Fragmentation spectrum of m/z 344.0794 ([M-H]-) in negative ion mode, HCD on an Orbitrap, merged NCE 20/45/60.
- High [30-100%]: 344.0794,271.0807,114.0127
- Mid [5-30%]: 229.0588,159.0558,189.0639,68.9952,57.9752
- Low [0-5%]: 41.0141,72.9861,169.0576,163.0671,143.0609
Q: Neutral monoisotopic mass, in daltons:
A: 345.0871
Q: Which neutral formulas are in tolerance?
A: C13H14F3N5OS (-1.3 ppm), C11H21Cl2N3O5 (+2.5 ppm), C10H15N7O5S (+3.3 ppm); 41 CHNOPSFCl formulas within 5 ppm
Q: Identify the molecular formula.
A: C13H14F3N5OS
Q: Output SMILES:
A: c12c(C(F)(F)F)nn(CC(=O)Nc3nnc(C)s3)c1CCCC2
